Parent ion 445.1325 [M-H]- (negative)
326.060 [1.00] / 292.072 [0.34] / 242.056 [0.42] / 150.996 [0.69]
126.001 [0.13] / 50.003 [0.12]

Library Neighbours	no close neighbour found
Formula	C24H22N4O3S
Fragments	326.060 C16H12N3O3S-; 150.996 C6H3N2OS-; 50.003 C3N-
Smiles	O=C(Nc1nc2c(s1)CN(Cc1ccccc1)CC2)c1cccc(N2C(=O)CCC2=O)c1
Instrument	Orbitrap ID-X
Collision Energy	NCE 60%
